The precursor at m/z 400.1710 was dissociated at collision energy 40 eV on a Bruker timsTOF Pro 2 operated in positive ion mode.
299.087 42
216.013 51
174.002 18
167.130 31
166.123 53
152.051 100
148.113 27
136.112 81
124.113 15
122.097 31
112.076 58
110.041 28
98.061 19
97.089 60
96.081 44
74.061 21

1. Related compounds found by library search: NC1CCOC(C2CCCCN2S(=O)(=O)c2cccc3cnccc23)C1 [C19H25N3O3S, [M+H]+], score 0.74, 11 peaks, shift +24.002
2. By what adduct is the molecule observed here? [M+H]+
3. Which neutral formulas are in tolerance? C18H32ClF2NS2 (+1.1 ppm), C18H26FN3O4S (+2.3 ppm), C13H24ClF6N5 (+3.2 ppm), C16H30ClNO8 (-5.7 ppm), C17H29F3NO2PS (+7.1 ppm); 104 CHNOPSFCl formulas within 10 ppm
4. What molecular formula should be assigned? C18H26FN3O4S
5. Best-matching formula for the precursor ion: C18H27FN3O4S+
6. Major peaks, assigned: 152.051 C8H7FNO+; 136.112 C9H14N+; 97.089 C6H11N+
7. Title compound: N-(5-{[2-(4-aminooxan-2-yl)piperidin-1-yl]sulfonyl}-2-fluorophenyl)acetamide
8. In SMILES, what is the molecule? CC(=O)Nc1cc(S(=O)(=O)N2CCCCC2C2CC(N)CCO2)ccc1F
